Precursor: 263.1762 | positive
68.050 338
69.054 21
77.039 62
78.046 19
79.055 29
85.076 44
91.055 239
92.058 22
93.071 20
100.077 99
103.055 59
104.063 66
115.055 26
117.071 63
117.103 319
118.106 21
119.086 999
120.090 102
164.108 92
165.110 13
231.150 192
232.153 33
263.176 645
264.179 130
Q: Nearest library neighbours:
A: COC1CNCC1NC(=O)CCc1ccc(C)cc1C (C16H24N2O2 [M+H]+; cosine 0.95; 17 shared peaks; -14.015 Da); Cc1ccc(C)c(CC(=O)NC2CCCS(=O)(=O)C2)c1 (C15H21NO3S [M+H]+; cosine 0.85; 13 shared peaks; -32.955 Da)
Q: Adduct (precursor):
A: [M+H]+
Q: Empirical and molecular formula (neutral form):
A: C15H22N2O2
Q: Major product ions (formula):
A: 119.086 C9H11+; 117.103 C5H13N2O+; 68.050 C4H6N+
Q: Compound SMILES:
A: COC1CNCC1NC(=O)Cc1cc(C)ccc1C
Q: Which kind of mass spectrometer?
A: Bruker timsTOF Pro 2
Q: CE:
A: stepped 20/40/60 eV
Q: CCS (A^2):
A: 165.4
